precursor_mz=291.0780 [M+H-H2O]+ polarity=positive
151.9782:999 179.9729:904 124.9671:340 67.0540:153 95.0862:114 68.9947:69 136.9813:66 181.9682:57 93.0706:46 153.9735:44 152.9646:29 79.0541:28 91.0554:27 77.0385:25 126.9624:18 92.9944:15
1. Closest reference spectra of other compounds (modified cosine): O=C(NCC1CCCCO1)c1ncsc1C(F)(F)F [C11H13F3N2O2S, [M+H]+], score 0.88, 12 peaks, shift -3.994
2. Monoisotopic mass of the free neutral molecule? 308.0806
3. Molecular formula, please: C12H15F3N2O2S
4. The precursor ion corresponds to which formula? C12H14F3N2OS+
5. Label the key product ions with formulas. 179.9729 C5HF3NOS+; 151.9782 C4HF3NS+; 67.0540 C5H7+
6. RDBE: 5
7. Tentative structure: O=C(NCC1CCCCC1O)c1ncsc1C(F)(F)F
8. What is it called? N-{[(1R,2S)-2-hydroxycyclohexyl]methyl}-5-(trifluoromethyl)-1,3-thiazole-4-carboxamide
9. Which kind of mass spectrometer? Bruker timsTOF Pro 2
10. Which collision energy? 60 eV
11. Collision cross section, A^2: 152.9
